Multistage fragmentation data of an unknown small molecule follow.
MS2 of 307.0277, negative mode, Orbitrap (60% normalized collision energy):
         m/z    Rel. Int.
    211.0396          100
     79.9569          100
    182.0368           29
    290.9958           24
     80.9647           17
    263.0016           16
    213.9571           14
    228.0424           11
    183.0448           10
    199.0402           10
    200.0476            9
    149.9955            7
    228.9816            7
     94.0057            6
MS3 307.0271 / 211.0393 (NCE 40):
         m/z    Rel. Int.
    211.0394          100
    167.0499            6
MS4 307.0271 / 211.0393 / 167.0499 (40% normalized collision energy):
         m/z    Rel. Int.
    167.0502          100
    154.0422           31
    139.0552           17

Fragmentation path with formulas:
C14H11O6S-, minus CH4O3S gives C13H7O3-, minus CO2 gives C12H7O-
Question: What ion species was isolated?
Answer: [M-H]-
Question: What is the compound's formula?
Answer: C14H12O6S
Question: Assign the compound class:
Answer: Benzene and substituted derivatives / Benzophenones
Question: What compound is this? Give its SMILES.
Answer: COc1cc(O)c(C(=O)c2ccccc2)cc1S(=O)(=O)O
Question: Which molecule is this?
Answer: Sulisobenzone
